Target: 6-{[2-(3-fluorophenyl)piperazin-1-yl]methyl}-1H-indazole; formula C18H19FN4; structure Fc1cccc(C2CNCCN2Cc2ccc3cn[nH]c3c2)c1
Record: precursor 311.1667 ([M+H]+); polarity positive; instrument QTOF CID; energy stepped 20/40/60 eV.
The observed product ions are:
- HIGH (over 30%): 131.0610 [C8H7N2+] 311.1671 [C18H20FN4+]
- MID (5 to 30%): 77.0394 [C6H5+] 181.1135 [C10H14FN2+]
- LOW (up to 5%): 103.0545 [C8H7+] 104.0509 [C7H6N+] 179.0988 [C10H12FN2+]
